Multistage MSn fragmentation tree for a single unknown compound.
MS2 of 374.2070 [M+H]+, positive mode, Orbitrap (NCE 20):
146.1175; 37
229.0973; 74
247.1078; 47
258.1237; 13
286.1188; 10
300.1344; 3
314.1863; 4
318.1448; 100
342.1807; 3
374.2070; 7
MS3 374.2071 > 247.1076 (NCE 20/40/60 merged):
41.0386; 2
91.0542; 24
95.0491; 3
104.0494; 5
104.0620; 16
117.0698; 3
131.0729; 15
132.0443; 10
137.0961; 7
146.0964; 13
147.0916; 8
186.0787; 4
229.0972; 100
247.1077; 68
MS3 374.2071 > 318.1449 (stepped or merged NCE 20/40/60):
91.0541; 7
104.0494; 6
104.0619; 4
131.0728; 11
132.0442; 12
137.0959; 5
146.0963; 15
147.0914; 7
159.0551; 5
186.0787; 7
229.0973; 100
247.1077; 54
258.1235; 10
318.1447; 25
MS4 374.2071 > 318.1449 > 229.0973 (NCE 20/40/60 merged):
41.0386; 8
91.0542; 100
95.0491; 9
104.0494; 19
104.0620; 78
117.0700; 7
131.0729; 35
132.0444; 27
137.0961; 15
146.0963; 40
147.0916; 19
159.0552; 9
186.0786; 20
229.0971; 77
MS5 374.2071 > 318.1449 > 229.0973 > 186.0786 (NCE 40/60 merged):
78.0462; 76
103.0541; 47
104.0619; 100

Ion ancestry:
C20H28N3O4+ -(C4H8)-> C16H20N3O4+ -(C3H7NO2)-> C13H13N2O2+ -(C2H3O)-> C11H10N2O+
formula	C20H27N3O4
smiles	CCC(C)N(CC(=O)OC)C(=O)c1nn(-c2ccc(C(C)C)cc2)cc1O
